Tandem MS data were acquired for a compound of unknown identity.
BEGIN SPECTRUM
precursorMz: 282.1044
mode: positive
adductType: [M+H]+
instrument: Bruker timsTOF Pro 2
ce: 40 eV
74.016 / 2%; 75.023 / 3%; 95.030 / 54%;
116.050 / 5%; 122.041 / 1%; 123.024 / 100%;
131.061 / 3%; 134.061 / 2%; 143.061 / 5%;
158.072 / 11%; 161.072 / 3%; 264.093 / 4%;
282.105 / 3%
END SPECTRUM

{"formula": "C16H12FN3O", "name": "3-fluoro-N-[4-(1H-pyrazol-3-yl)phenyl]benzamide", "smiles": "O=C(Nc1ccc(-c2cc[nH]n2)cc1)c1cccc(F)c1"}
